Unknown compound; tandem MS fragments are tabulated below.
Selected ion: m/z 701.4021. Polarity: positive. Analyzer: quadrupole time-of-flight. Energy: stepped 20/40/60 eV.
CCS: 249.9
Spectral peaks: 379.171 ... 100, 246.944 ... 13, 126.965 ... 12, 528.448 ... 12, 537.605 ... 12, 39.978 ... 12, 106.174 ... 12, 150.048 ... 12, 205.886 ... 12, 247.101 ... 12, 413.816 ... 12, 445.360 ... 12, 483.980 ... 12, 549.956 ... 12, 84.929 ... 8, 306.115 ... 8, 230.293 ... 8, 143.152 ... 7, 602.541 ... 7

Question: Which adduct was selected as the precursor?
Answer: [2M+Na]+
Question: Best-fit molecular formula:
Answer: C19H25N5O
Question: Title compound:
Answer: 9-methyl-N-{1-[(pyridin-2-yl)methyl]-1H-pyrazol-4-yl}-6-azaspiro[3.5]nonane-6-carboxamide
Question: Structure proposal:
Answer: CC1CCN(C(=O)Nc2cnn(Cc3ccccn3)c2)CC12CCC2
